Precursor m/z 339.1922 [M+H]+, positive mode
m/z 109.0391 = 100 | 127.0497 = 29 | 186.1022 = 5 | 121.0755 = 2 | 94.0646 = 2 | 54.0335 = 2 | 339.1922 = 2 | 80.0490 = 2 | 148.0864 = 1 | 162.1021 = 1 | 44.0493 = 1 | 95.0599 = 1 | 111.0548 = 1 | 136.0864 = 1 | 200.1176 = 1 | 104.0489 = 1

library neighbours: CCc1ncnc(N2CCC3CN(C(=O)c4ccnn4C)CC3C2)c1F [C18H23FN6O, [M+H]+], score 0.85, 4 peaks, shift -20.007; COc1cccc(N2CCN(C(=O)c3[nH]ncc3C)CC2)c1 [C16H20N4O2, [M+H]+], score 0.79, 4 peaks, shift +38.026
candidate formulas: C18H22N6O (-1.7 ppm), C15H31O6P (-2.7 ppm), C15H31FN2OS2 (-3.7 ppm), C20H31ClS (+4.2 ppm); 18 CHNOPSFCl formulas within 5 ppm
formula: C18H22N6O
groups: amide, pyrrolidine, pyrazole
smiles: Cn1ccc(C(=O)N2CC3CN(c4ccc(C5CC5)nn4)CC3C2)n1
instrument: Orbitrap ID-X
collision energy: NCE 60
